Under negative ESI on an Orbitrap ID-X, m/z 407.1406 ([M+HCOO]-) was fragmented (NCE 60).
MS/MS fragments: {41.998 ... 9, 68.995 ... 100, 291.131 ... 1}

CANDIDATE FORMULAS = C14H20F6N2O2 (-1.4 ppm), C17H19F5N2O (+1.8 ppm), C23H23O2P (-3.2 ppm), C16H24ClFN2O4 (+4.2 ppm), C14H26ClF3N2OS (+4.8 ppm); 48 CHNOPSFCl formulas within 5 ppm
FORMULA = C14H20F6N2O2
DIAGNOSTIC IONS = 41.998 = cyanate
GROUPS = amide, trifluoromethyl
SMILES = CC1(C)CC(NC(=O)C(F)(F)F)CC(C)(CNC(=O)C(F)(F)F)C1
